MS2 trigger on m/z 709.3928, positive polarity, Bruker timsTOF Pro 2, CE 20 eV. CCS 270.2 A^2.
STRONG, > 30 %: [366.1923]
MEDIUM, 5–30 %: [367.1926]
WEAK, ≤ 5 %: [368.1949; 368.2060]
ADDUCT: [2M+Na]+
FORMULA: C18H25N5O2
